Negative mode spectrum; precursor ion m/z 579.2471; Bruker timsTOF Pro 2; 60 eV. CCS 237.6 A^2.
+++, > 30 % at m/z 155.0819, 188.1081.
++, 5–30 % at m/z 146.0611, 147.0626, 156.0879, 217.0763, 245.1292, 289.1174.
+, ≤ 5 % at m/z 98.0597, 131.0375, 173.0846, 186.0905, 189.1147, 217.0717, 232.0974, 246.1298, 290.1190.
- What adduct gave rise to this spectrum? [2M-H]-
- How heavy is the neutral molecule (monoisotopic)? 290.1267
- So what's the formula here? C15H18N2O4
- Peak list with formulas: 289.1174 C15H17N2O4-; 188.1081 C12H14NO-; 155.0819 C7H11N2O2-
- Compound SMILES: CNC(=O)C1(C(=O)N(C)Cc2ccc(C(=O)O)cc2)CC1
